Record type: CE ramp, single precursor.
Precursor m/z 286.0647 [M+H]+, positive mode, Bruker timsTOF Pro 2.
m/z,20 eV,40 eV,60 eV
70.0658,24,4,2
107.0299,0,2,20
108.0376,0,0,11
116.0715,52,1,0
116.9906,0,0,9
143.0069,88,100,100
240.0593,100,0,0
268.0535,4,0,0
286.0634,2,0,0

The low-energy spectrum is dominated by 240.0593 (C12H12ClFNO+), the high-energy spectrum by 143.0069 (C7H5ClF+).
formula	C13H13ClFNO3
smiles	O=C(Cc1c(F)cccc1Cl)NC1(C(=O)O)CCC1
